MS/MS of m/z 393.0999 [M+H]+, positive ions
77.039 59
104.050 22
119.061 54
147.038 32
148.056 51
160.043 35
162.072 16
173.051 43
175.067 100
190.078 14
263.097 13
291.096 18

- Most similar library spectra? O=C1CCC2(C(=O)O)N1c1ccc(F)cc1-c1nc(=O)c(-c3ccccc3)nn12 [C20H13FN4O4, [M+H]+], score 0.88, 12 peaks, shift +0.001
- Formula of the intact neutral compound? C20H13FN4O4
- Anything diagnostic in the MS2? 77.039 = phenyl
- Annotated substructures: carboxylic acid; lactam; benzene ring; aryl fluoride
- Which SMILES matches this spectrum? O=C1CCC2(C(=O)O)N1c1cc(F)ccc1-c1nc(=O)c(-c3ccccc3)nn12
- MS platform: Bruker timsTOF Pro 2
- Energy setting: 60 eV
- Collision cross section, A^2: 186.3
